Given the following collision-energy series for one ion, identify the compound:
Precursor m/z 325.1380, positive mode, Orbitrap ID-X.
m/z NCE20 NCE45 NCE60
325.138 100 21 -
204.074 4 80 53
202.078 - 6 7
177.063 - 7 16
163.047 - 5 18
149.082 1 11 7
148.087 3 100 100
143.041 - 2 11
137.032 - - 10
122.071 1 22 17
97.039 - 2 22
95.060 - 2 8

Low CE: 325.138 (C14H16F3N6+) most intense. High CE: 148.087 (C8H10N3+) most intense.
adduct: [M+H]+
fragments: 204.074 C8H9F3N3+; 163.047 C6H6F3N2+; 149.082 C7H9N4+; 148.087 C8H10N3+; 143.041 C6H5F2N2+; 122.071 C6H8N3+
formula: C14H15F3N6
smiles: Cc1nc(N2CCN(c3cnccn3)CC2)cc(C(F)(F)F)n1
